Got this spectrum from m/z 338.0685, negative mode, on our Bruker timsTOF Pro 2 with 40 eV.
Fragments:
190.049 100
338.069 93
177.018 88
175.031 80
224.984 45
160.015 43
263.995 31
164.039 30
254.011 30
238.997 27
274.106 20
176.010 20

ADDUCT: [M-H]-
CANDIDATE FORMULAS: C11H11ClFN9O (-0.4 ppm), C13H16F3NO4S (+1.7 ppm), C9H21ClF2N3O2PS (+2.7 ppm), C11H15F6NO2S (+8.9 ppm), C10H12F3N5O5 (-9.7 ppm); 87 CHNOPSFCl formulas within 10 ppm
FORMULA: C13H16F3NO4S
FRAGMENTS: 263.995 C9H5F3NO3S-, 254.011 C8H7F3NO3S-, 224.984 C7H4F3O3S-, 164.039 C5H10NO3S-, 160.015 C7H3F3O-
GROUPS: methoxy; sulfonamide; benzene ring; trifluoromethyl
SMILES: COc1cc(C(F)(F)F)cc(S(=O)(=O)NC2CCCOC2)c1
